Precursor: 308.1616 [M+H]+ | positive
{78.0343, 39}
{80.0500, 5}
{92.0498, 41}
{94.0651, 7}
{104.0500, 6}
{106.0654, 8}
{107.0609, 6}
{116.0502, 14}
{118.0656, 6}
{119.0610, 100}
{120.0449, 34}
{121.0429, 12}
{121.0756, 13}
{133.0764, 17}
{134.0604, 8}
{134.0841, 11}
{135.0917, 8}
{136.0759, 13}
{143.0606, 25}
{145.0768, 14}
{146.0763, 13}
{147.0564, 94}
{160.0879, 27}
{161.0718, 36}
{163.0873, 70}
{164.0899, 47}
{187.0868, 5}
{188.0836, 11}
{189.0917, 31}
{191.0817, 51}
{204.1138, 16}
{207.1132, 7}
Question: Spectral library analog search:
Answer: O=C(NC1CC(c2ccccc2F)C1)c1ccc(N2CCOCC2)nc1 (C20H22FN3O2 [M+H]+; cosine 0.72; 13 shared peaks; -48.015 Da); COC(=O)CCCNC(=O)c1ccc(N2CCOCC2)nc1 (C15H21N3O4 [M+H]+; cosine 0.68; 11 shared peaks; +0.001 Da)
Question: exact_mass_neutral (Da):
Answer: 307.1532
Question: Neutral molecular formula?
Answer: C15H21N3O4
Question: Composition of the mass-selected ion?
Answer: C15H22N3O4+
Question: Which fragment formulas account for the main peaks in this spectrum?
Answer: 191.0817 C10H11N2O2+, 163.0873 C9H11N2O+, 147.0564 C8H7N2O+, 119.0610 C7H7N2+, 78.0343 C5H4N+
Question: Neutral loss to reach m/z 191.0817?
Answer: C5H11NO2
Question: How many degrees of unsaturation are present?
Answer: 7
Question: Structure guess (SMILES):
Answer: COC(=O)C(C)(C)NC(=O)c1ccc(N2CCOCC2)nc1
Question: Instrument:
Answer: Bruker timsTOF Pro 2
Question: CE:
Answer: 60 eV
Question: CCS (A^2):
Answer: 180.0
